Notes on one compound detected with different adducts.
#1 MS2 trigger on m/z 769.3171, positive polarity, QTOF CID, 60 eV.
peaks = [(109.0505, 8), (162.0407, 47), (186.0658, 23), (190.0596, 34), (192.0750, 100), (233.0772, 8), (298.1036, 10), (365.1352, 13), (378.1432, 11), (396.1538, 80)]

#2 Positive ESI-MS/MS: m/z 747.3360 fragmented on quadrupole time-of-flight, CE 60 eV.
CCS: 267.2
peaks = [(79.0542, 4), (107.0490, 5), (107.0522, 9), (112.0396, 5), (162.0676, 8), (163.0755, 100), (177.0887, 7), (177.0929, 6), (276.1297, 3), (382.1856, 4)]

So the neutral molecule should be 373.1639 from 769.3171 as [2M+Na]+, 373.1644 from 747.3360 as [2M+H]+.
formula	C19H23N3O5
fragments	from the [2M+Na]+ precursor, 396.1538 C19H23N3NaO5+; 378.1432 C19H21N3NaO4+; 192.0750 C7H11N3NaO2+; 190.0596 C7H9N3NaO2+
smiles	c1cc(OCC(=O)N(C)CC(=O)Nc2cc(C)on2)c(OC)cc1C=CC
